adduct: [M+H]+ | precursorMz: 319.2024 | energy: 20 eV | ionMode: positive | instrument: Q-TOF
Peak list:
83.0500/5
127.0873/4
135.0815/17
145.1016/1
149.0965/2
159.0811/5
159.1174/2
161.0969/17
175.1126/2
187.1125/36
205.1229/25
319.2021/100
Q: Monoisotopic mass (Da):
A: 318.1943
Q: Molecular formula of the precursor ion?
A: C18H27N2O3+
Q: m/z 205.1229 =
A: C13H17O2+
Q: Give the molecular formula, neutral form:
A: C18H26N2O3
Q: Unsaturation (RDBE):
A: 7
Q: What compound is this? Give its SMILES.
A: Cc1ccc(CNC(=O)C2CCNC2)c(OCC2CCOC2)c1
